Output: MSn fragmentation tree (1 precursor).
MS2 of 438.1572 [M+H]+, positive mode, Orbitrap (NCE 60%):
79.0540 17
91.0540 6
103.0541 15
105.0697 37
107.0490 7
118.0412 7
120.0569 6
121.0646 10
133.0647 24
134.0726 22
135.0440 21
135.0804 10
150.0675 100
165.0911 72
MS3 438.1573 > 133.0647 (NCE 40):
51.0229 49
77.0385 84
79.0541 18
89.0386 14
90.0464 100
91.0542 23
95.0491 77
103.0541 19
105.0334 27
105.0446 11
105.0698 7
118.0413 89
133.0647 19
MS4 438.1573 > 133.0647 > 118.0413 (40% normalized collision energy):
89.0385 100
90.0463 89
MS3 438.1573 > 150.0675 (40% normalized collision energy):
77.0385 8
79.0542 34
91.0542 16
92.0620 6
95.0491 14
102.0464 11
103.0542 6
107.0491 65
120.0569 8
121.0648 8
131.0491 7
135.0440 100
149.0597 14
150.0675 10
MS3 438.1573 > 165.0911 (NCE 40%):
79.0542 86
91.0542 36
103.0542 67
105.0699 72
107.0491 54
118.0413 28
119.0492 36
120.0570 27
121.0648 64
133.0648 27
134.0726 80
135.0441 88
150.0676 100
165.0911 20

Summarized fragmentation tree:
C22H21FN5O4+ -(C13H12FN5O3)-> C9H9O+ -(CH3)-> C8H6O+
C22H21FN5O4+ -(C12H8FN5O2)-> C10H13O2+
Question: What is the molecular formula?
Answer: C22H20FN5O4
Question: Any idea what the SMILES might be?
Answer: COc1ccc(CCNc2ncc3c(=O)n(-c4cccc(F)c4)c(=O)[nH]c3n2)cc1OC
